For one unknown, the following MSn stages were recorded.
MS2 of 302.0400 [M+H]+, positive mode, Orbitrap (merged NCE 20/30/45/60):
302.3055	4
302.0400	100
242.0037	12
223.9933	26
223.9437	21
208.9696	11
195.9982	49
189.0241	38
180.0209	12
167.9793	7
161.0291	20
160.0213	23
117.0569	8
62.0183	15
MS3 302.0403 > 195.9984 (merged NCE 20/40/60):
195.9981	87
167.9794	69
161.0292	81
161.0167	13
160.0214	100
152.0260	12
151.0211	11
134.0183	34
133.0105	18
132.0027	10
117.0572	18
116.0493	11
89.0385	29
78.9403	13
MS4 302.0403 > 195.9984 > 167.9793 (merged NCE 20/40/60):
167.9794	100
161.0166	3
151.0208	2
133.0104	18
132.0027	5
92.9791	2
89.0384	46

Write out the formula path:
C16H13ClNOS+ -(C7H6O)-> C9H7ClNS+ -(CH2N)-> C8H5ClS+
Q: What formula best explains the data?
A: C16H12ClNOS
Q: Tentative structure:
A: c1ccc2c(Cl)c(Sc3ccccc3)c(=O)n(C)c2c1
